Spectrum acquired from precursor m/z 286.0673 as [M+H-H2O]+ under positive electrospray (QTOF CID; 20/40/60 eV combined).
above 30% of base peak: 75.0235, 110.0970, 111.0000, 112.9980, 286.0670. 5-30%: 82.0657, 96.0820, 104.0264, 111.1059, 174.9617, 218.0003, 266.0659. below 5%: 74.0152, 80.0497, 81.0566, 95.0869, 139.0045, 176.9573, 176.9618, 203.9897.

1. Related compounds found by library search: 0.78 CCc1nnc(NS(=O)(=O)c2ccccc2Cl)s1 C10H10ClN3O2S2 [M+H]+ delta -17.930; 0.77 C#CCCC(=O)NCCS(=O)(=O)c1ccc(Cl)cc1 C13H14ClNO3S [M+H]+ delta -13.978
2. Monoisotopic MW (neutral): 303.0696
3. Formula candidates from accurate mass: C13H18ClNO3S (+3.3 ppm), C19H13NOS (-3.9 ppm), C9H18ClNO8 (-5.0 ppm); 52 CHNOPSFCl formulas within 10 ppm
4. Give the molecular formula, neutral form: C13H18ClNO3S
5. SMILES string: CC(O)C1CCCCN1S(=O)(=O)c1cccc(Cl)c1
6. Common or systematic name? 1-[1-(3-chlorobenzenesulfonyl)piperidin-2-yl]ethan-1-ol
